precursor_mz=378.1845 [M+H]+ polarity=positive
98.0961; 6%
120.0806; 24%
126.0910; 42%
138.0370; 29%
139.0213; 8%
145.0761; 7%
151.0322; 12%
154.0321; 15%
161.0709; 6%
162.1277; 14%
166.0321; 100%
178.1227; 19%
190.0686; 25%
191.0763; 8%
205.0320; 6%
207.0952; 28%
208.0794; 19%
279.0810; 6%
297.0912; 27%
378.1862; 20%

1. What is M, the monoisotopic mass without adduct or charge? 377.1773
2. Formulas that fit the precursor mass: C19H27N3O3S (-0.2 ppm), C11H23N9O6 (+0.2 ppm), C16H31ClF3NOS (+1.4 ppm); 38 CHNOPSFCl formulas within 5 ppm
3. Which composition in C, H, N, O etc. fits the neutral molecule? C19H27N3O3S
4. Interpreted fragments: 166.0321 C8H8NOS+, 138.0370 C7H8NS+, 126.0910 C7H12NO+
5. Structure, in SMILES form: CCCCN1N=C(C(=O)N2CCCCCC2)S(=O)(=O)c2ccc(C)cc21
6. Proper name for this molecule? 1-AZEPANYL(1-BUTYL-7-METHYL-4,4-DIOXIDO-1H-4,1,2-BENZOTHIADIAZIN-3-YL)METHANONE
7. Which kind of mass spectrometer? Orbitrap ID-X
8. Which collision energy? NCE 30
